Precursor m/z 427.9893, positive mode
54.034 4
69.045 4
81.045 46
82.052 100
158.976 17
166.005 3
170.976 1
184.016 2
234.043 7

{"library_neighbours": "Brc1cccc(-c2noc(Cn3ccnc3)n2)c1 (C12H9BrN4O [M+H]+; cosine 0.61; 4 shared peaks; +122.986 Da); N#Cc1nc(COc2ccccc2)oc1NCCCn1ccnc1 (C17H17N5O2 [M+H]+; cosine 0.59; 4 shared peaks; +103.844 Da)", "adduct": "[M+H]+", "formula": "C18H13Cl4N3O", "groups": "benzene ring; imidazole; aryl chloride", "name": "oxiconazole", "smiles": "Clc1ccc(CON=C(Cn2ccnc2)c2ccc(Cl)cc2Cl)c(Cl)c1", "instrument": "Orbitrap ID-X", "collision_energy": "NCE 60%"}
